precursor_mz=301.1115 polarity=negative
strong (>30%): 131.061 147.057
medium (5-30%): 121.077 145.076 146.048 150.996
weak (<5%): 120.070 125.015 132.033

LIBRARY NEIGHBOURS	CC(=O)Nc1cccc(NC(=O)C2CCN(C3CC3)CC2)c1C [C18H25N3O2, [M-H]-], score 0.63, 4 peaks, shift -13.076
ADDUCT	[M-H]-
CANDIDATE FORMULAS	C14H22O5S (-0.1 ppm), C17H19ClN2O (+0.6 ppm), C15H15FN4O2 (+2.9 ppm), C10H16ClFN8 (+5.7 ppm), C12H19FN4O2S (-8.3 ppm); 43 CHNOPSFCl formulas within 10 ppm
FORMULA	C17H19ClN2O
GROUPS	amide; aniline nitrogen; benzene ring; aryl chloride
SMILES	CCNc1cc(C)ccc1NC(=O)Cc1ccc(Cl)cc1
INSTRUMENT	Bruker timsTOF Pro 2
COLLISION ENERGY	60 eV
CCS	177.4
